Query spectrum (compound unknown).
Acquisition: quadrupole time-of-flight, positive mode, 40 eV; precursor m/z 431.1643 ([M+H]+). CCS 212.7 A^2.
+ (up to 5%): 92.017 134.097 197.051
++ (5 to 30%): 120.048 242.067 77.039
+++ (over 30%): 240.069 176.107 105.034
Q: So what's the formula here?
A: C22H26N2O5S
Q: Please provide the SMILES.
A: CCN(CC)S(=O)(=O)c1ccc(C(=O)OCC(=O)N2c3ccccc3CC2C)cc1
